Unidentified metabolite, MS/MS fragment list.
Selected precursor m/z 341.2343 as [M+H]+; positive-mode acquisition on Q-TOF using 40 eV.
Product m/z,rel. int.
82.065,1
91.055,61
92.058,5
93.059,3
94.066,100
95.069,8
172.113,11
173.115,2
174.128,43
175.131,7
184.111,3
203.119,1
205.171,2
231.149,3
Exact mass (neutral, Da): 340.2263. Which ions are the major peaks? 174.128 C12H16N+; 94.066 C6H8N+; 91.055 C7H7+. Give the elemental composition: C20H28N4O. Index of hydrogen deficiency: 9. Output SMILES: CN(C(=O)NCc1cccn1C)C1CCN(Cc2ccccc2)CC1.
